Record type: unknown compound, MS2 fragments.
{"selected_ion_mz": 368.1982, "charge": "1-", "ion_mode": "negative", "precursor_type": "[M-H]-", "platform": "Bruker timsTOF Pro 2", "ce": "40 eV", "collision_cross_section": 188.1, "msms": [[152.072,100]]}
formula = C21H27N3O3
smiles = C1CCC2C(=O)N(C(C)C(=O)NC3CCN(c4ccccc4)C3)C(=O)C2C1
name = 2-(1,3-dioxo-octahydro-1H-isoindol-2-yl)-N-(1-phenylpyrrolidin-3-yl)propanamide
